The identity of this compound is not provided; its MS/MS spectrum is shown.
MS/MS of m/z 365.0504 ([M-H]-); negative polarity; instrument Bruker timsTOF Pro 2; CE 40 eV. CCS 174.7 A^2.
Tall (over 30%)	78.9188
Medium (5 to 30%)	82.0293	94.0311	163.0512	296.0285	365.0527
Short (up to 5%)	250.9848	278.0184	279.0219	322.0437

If [M-H]- is correct, the neutral compound is 365.0504 + 1.0073 = 366.0577 Da.
Elemental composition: C16H19BrN2O3, -0.6 ppm, RDBE 8.
Assign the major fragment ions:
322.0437 C15H17BrNO2-, loss of isocyanic acid (CHNO)
296.0285 C13H15BrNO2-, loss of C3H3NO
163.0512 C8H7N2O2-, loss of C8H11BrO
94.0311 C5H4NO-, loss of C11H14BrNO2
82.0293 C4H4NO-, loss of C12H14BrNO2
78.9188 Br-, loss of C16H18N2O3; bromide
Parts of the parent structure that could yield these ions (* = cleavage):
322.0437 *CCN(C(=O)C1CC1OCC)C(*)c1ccc(Br)cc1
296.0285 *C(c1ccc(Br)cc1)N(*)C(=O)C1CC1OCC
163.0512 *C1CC1C(=O)N1CCNC(=O)C1*
Match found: C16H19BrN2O3 / CCOC1CC1C(=O)N1CCNC(=O)C1c1ccc(Br)cc1
